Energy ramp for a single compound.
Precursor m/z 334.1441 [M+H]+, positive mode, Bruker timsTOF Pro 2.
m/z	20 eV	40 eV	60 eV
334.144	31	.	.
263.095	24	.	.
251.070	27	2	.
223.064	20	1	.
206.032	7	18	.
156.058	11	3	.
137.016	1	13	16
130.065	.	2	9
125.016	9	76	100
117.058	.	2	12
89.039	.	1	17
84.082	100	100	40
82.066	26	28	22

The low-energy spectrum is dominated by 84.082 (C5H10N+), the high-energy spectrum by 125.016 (C7H6Cl+).
Q: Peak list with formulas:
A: 251.070 C11H12ClN4O+; 156.058 C8H11ClN+; 137.016 C8H6Cl+; 125.016 C7H6Cl+; 117.058 C8H7N+; 89.039 C7H5+; 84.082 C5H10N+; 82.066 C5H8N+
Q: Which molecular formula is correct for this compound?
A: C16H20ClN5O
Q: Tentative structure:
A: CN(Cc1cccc(Cl)c1)C(=O)c1cn(C2CCNCC2)nn1
